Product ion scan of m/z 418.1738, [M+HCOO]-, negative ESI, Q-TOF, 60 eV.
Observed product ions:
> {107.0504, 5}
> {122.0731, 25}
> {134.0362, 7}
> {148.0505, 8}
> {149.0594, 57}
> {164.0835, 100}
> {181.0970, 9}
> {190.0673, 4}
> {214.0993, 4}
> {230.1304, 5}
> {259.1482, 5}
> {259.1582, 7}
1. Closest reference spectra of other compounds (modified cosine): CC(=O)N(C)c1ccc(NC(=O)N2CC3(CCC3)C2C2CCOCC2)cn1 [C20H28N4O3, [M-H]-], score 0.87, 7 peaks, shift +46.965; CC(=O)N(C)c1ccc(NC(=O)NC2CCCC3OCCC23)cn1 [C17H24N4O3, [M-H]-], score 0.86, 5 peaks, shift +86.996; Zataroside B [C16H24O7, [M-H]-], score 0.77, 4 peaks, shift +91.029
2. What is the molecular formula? C18H23N5O4
3. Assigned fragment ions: 259.1582 C14H19N4O-; 230.1304 C13H16N3O-; 181.0970 C9H13N2O2-; 164.0835 C8H10N3O-; 149.0594 C9H9O2-; 148.0505 C7H6N3O-; 134.0362 C6H4N3O-; 122.0731 C6H8N3-
4. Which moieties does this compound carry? amide, imide, urea, pyridine, piperazine
5. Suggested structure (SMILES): O=C1CN(C(=O)Nc2ccc(N(C)C(C)=O)nc2)C2(CCCCC2)C(=O)N1
